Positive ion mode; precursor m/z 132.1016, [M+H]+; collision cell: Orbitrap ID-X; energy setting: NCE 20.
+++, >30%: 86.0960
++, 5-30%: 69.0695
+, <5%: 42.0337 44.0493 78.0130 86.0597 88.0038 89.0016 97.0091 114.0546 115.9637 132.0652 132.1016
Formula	C6H13NO2
Rdbe	1
Class	Organic acids and derivatives > Carboxylic acids and derivatives > Amino acids, peptides, and analogues
Groups	carboxylic acid; primary amine
Smiles	CCC(C)C(N)C(=O)O
Reported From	Caenorhabditis elegans, Homo sapiens, Escherichia coli, Vicia faba, among others
